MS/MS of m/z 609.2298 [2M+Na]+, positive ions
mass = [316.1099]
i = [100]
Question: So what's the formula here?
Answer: C14H19N3O2S
Question: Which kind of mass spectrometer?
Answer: Bruker timsTOF Pro 2
Question: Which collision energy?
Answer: 20/40/60 eV combined
Question: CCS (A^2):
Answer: 237.5
